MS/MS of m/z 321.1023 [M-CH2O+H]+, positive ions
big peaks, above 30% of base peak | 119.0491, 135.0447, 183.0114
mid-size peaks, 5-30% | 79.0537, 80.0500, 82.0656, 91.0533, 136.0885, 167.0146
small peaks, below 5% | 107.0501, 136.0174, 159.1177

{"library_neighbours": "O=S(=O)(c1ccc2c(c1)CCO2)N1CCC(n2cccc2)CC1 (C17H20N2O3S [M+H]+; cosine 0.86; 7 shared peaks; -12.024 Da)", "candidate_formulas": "C23H14N2O2 (+0.2 ppm), C7H18Cl2F2N10 (-1.5 ppm), C15H24ClO5P (+1.7 ppm), C15H18N4O4S (+2.0 ppm), C8H21ClFN6O4P (+6.1 ppm); 103 CHNOPSFCl formulas within 10 ppm", "formula": "C15H18N4O4S", "precursor_ion": "C14H17N4O3S+", "fragments": "183.0114 C8H7O3S+; 119.0491 C8H7O+; 91.0533 C7H7+", "rdbe": "9", "groups": "methoxy, sulfonamide, benzene ring, pyrrolidine", "smiles": "COC1CN(S(=O)(=O)c2ccc3c(c2)CCO3)CC1c1c[nH]nn1", "name": "4-[(3S,4S)-1-(2,3-dihydro-1-benzofuran-5-sulfonyl)-4-methoxypyrrolidin-3-yl]-1H-1,2,3-triazole", "instrument": "Bruker timsTOF Pro 2", "collision_energy": "40 eV", "ccs": "175.2"}
